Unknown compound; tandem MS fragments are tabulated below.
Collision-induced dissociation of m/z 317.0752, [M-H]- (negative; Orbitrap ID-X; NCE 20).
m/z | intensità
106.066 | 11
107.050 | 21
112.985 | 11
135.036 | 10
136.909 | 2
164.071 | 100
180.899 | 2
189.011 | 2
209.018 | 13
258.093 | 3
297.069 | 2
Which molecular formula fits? C16H15FN2O2S
Substance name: N-[(2-fluorophenyl)carbamothioyl]-2-(2-methylphenoxy)acetamide
Please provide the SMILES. Cc1ccccc1OCC(=O)NC(=S)Nc1ccccc1F
